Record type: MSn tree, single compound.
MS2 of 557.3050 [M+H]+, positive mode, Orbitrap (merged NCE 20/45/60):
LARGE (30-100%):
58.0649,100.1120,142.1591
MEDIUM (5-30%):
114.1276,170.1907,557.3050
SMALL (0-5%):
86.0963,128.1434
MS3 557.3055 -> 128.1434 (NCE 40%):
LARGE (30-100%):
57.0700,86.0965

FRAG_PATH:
C31H45N2O5S+ -(C23H27NO5S)-> C8H18N+
{"formula": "C31H44N2O5S", "class": "Organooxygen compounds / Carbonyl compounds", "smiles": "c1(C(=O)c2ccc(OCCCN(CCCC)CCCC)cc2)c(CCCC)oc2ccc(NS(C)(=O)=O)cc12", "name": "Dronedarone"}
